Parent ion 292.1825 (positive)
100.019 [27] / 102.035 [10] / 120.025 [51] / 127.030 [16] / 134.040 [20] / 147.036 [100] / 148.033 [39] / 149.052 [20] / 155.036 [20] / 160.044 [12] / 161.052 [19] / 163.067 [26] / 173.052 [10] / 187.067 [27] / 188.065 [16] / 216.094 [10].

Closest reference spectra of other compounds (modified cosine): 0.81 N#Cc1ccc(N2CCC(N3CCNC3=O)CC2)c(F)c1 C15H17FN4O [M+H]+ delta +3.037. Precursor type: [M+H]+. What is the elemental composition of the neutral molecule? C16H22FN3O. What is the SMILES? CC1CN(c2ccc(C#N)cc2F)CCN1CC(C)(C)O. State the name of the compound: 3-fluoro-4-[4-(2-hydroxy-2-methylpropyl)-3-methylpiperazin-1-yl]benzonitrile. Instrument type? Bruker timsTOF Pro 2. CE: 60 eV. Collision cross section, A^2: 173.9.
